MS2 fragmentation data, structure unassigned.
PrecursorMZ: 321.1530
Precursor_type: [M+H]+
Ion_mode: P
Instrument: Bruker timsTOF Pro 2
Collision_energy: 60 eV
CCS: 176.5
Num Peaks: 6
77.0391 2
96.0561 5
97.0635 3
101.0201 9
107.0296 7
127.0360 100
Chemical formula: C16H18F2N4O
Compound: 3-(cyclopropylmethyl)-1-{1-[(2,5-difluorophenyl)methyl]-4-methyl-1H-pyrazol-5-yl}urea
Enter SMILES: Cc1cnn(Cc2cc(F)ccc2F)c1NC(=O)NCC1CC1
